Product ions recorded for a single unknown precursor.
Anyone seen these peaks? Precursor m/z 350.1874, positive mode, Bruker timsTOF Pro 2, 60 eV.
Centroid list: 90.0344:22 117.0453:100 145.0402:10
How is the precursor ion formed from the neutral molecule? [M+H]+. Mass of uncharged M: 349.1790. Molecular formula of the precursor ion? C21H24N3O2+. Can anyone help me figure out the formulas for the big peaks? 145.0402 C8H5N2O+, 117.0453 C7H5N2+, 90.0344 C6H4N+. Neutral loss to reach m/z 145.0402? C13H19NO. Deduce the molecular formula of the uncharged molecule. C21H23N3O2. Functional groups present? amide; alcohol; benzene ring; piperidine; pyrimidine. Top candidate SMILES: O=C(c1cc2cccn2cn1)N1CCC(Cc2ccccc2CO)CC1.
